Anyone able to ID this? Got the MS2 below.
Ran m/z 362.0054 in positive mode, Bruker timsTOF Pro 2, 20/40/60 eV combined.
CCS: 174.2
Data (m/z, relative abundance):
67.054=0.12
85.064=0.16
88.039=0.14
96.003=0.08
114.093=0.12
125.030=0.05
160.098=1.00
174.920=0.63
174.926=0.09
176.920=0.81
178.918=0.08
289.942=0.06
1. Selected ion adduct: [M+H]+
2. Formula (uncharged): C13H16BrNO4S
3. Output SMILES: C1COCCC1N(CC(=O)O)C(=O)Cc1ccc(Br)s1
